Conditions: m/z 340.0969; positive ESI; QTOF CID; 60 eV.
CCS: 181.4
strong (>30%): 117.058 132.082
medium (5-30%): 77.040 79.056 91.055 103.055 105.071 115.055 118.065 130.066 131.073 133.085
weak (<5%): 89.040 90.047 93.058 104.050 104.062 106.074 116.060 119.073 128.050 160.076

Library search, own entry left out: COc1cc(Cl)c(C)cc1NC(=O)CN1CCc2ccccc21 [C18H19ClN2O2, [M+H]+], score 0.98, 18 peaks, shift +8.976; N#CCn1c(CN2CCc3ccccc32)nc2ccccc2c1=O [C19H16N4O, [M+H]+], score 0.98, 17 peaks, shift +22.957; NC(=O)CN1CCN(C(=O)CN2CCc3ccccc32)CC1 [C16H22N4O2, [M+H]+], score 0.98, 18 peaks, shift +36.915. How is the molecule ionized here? [M+H]+. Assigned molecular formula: C17H14ClN5O. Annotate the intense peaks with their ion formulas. 132.082 C9H10N+, 130.066 C9H8N+, 117.058 C8H7N+, 105.071 C8H9+, 91.055 C7H7+. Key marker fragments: 91.055 = benzyl/tropylium; 77.040 = phenyl. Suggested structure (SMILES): c1cccc(Cl)c1-c1nnn(CC(=O)N2CCc3ccccc32)n1.
